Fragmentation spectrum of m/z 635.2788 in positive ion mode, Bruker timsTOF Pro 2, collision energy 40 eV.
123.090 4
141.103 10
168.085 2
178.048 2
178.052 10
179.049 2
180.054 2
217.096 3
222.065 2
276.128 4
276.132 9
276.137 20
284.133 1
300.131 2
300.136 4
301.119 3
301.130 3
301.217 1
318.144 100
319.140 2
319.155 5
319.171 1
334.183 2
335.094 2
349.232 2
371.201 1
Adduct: [2M+H]+
Formula: C16H19N3O4
Precursor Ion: C32H39N6O8+
Smiles: CC(=O)Nc1ccc(O)c(C(=O)N2C3CCC2CC(=O)NC3)c1
